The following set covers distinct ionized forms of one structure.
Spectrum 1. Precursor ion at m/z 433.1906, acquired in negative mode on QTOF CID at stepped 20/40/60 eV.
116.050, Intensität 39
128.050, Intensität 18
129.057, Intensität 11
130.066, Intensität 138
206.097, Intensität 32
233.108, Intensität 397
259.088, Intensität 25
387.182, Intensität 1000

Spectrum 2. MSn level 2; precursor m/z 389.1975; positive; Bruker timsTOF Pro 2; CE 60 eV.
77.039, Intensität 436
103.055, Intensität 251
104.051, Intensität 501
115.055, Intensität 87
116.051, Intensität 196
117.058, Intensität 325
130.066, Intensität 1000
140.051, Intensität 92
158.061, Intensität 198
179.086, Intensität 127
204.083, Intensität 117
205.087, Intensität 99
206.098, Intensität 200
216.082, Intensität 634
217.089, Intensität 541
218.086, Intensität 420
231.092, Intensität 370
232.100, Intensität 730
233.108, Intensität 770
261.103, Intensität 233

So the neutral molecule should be 388.1924 from 433.1906 as [M+HCOO]-, 388.1902 from 389.1975 as [M+H]+.
{"formula": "C23H24N4O2", "fragments": "from the [M+HCOO]- precursor, 387.182 C23H23N4O2-, 233.108 C16H13N2-", "smiles": "Cc1ccccc1-c1nn(-c2ccccc2)cc1C(=O)NC1CCC(=O)N(C)C1"}
